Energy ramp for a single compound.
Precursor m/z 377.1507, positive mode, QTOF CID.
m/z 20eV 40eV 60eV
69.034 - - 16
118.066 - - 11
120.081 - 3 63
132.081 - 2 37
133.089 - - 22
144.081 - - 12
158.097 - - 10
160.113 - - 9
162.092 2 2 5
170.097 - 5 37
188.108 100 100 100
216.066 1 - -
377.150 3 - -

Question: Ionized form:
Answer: [M+H]+
Question: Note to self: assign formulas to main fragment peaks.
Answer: 188.108 C12H14NO+; 170.097 C12H12N+; 144.081 C10H10N+; 133.089 C9H11N+; 132.081 C9H10N+; 120.081 C8H10N+; 118.066 C8H8N+; 69.034 C4H5O+
Question: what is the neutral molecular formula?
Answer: C22H20N2O4
Question: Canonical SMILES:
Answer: c1(N2CCCC2=O)ccc(C(C)NC(=O)c2cc(=O)c3ccccc3o2)cc1
Question: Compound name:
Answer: 4-oxo-N-{1-[4-(2-oxopyrrolidin-1-yl)phenyl]ethyl}-4H-chromene-2-carboxamide
